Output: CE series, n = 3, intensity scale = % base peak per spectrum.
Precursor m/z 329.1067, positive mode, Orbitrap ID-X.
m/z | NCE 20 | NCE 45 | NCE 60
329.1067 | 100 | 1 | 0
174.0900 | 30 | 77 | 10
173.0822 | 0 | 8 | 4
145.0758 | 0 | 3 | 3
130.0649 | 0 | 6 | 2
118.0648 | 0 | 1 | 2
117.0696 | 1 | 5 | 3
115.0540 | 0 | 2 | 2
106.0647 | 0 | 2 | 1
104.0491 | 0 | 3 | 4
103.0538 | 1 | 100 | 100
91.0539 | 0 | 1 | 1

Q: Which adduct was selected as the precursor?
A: [M+H]+
Q: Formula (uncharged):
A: C16H16N4O2S
Q: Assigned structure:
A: Cc1ccc(S(=O)(=O)Nn2nnc(-c3ccccc3)c2C)cc1
